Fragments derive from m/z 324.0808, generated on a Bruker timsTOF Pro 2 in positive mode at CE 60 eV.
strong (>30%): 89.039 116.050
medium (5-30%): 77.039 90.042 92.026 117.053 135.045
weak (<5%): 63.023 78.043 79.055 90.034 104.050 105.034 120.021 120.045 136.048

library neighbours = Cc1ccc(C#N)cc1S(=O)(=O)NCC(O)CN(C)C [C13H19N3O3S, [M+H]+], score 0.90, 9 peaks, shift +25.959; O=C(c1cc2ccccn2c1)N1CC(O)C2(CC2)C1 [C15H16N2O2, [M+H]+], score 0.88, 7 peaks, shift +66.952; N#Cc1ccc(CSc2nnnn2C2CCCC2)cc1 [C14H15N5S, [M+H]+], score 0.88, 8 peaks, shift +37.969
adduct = [M+H]+
formula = C17H13N3O2S
diagnostic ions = 77.039 = phenyl
smiles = c1cccc(-c2nnc(SCc3ccccc3C#N)o2)c1OC
